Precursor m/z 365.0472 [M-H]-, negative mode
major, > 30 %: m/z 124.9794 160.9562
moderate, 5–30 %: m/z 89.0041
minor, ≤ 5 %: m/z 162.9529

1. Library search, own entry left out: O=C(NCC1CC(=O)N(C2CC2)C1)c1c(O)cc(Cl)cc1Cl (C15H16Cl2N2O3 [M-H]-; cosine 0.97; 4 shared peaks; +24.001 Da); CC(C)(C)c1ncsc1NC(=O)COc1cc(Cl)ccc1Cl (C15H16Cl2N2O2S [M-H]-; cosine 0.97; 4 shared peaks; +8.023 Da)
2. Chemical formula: C17H16Cl2N2O3
3. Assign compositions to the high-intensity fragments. 160.9562 C6H3Cl2O-; 124.9794 C6H2ClO-; 89.0041 C6HO-
4. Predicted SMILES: c1ccnc(CN2CCC(Oc3ccc(Cl)c(Cl)c3)C2)c1C(=O)O
5. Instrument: Bruker timsTOF Pro 2
6. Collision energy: 60 eV
7. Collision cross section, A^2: 182.7
